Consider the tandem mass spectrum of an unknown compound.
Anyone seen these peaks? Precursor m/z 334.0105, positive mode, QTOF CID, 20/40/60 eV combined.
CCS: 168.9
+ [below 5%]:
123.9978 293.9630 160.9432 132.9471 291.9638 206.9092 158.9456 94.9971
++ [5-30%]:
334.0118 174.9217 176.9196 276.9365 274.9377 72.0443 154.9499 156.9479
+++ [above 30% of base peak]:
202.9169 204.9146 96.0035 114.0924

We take [M+H]+, so the intact neutral weighs 334.0105 - 1.0073 = 333.0032 Da.
Elemental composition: C12H16BrNO3S, -0.6 ppm, RDBE 5.
The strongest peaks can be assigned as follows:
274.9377 C9H8BrO3S+, loss of C3H9N
202.9169 C6H4BrOS+, loss of C6H13NO2
174.9217 C5H4BrS+, loss of C7H13NO3
114.0924 C6H12NO+, loss of C6H5BrO2S
96.0035 C5H4S+, loss of C7H13BrNO3
Bond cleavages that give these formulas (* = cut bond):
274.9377 *C(=O)CCS(=O)(=O)c1cccc(Br)c1
114.0924 *CCC(=O)NC(C)C
It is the C12H16BrNO3S compound drawn as CC(C)NC(=O)CCS(=O)(=O)c1cccc(Br)c1.
